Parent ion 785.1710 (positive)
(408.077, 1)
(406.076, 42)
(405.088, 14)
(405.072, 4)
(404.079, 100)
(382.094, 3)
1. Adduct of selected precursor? [2M+Na]+
2. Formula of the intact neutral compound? C17H17ClFN3O4
3. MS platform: Bruker timsTOF Pro 2
4. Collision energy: 20 eV
5. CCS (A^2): 255.6
